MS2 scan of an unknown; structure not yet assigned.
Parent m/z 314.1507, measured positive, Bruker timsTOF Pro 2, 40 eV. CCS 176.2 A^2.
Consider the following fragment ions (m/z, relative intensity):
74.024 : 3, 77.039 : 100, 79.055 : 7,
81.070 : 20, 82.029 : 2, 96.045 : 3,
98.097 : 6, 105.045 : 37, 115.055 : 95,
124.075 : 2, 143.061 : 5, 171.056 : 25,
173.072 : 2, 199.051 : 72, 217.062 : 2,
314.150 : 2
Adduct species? [M+H]+. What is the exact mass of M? 313.1426. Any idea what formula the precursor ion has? C17H20N3O3+. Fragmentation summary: 199.051 C11H7N2O2+; 171.056 C10H7N2O+; 77.039 C6H5+. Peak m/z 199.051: C11H7N2O2+. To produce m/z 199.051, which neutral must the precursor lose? C6H13NO. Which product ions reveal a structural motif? 77.039 = phenyl. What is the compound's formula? C17H19N3O3. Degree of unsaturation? 10. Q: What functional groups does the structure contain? amide; alcohol; benzene ring; piperidine. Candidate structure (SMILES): CC1CCC(O)CN1C(=O)c1ccc(=O)n(-c2ccccc2)n1.
